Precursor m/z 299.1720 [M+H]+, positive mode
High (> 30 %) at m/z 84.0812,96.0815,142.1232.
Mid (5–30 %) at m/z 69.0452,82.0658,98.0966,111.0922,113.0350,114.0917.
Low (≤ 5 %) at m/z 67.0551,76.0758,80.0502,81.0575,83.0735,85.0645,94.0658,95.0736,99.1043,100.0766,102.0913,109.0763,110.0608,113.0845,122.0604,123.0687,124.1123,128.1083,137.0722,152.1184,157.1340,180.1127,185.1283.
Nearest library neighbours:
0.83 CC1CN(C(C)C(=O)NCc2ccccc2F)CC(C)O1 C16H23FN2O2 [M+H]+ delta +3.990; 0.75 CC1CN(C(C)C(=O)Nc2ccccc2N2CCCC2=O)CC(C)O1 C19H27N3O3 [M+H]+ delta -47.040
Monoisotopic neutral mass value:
298.1641
Possible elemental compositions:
C13H22N4O4 (+2.1 ppm), C12H27ClN2O4 (-4.1 ppm), C11H27FN4S2 (-4.7 ppm), C13H25ClF2N2O (+8.0 ppm), C10H26N4O4S (-9.2 ppm); 20 CHNOPSFCl formulas within 10 ppm
Which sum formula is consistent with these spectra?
C13H22N4O4
Inferred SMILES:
Cc1nn(CC(=O)N2CCC(N(C)CCO)C2C)c(=O)o1
MS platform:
Bruker timsTOF Pro 2
Energy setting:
40 eV
Collision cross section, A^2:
166.7
